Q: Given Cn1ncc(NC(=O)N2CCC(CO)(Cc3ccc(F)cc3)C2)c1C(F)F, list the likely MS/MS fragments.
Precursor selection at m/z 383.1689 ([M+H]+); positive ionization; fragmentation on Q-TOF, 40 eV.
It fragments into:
109.0452   739
136.0507   195
147.0607   999
154.0416   603
160.0684   131
173.0765   138
175.0921   601
343.1570   247
